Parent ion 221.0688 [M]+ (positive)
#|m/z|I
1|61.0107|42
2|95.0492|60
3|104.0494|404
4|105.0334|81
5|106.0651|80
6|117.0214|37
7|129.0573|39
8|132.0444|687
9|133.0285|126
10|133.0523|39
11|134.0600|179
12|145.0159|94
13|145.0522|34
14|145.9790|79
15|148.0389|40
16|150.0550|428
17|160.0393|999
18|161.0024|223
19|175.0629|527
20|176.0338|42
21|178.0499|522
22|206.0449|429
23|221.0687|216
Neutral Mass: 221.0688
Formula: C11H11NO4
Fragments: 206.0449 C10H8NO4+, 178.0499 C9H8NO3+, 175.0629 C10H9NO2+, 160.0393 C9H6NO2+, 132.0444 C8H6NO+
Neutral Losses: CH3 (a methyl radical) to 206.0449; CH2O2 (formic acid (or H2O + CO)) to 175.0629
Class: Organoheterocyclic compounds > Indoles and derivatives
Smiles: COc1cc2cc(C(=O)O)[nH]c2cc1OC
Instrument: Orbitrap ID-X
Collision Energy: NCE 45%
